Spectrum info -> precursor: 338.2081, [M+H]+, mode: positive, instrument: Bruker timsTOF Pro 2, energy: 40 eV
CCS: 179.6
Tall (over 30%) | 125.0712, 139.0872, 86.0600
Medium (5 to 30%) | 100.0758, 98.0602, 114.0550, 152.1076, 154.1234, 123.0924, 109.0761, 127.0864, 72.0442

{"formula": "C17H27N3O4", "smiles": "Cc1nn(C)c(C)c1OCC(=O)N1CCOCC1C1CCCC1O", "name": "1-[3-(2-hydroxycyclopentyl)morpholin-4-yl]-2-[(1,3,5-trimethyl-1H-pyrazol-4-yl)oxy]ethan-1-one"}
